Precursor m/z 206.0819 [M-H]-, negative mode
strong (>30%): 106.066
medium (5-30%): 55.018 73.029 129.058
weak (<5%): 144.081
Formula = C11H13NO3
Fragments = 129.058 C9H7N-, 106.066 C7H8N-, 55.018 C3H3O-
Smiles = CCC(=O)Nc1c(C)cccc1C(=O)O
Instrument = Orbitrap ID-X
Collision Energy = NCE 60
